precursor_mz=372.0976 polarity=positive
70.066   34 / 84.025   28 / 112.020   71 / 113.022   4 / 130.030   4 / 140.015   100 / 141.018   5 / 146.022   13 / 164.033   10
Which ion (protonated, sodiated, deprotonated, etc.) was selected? [M+H]+
Monoisotopic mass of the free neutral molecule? 371.0893
Formula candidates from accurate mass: C12H19ClFN3O7 (+2.1 ppm), C16H13F4N3O3 (+2.7 ppm), C15H19Cl2N5O2 (-3.4 ppm), C11H16F3N5O4S (+7.6 ppm); 127 CHNOPSFCl formulas within 10 ppm
State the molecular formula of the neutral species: C16H13F4N3O3
State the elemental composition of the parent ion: C16H14F4N3O3+
Interpreted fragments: 146.022 C6H3F3N+, 140.015 C6H3FNO2+, 70.066 C4H8N+
Anyone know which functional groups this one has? amide; pyridine; pyrrolidine; trifluoromethyl; aryl fluoride
Assigned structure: O=C(c1cc(F)cnc1O)N1CCC(Oc2ccc(C(F)(F)F)cn2)C1
Which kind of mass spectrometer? Bruker timsTOF Pro 2
Energy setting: 60 eV
Collision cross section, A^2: 175.8
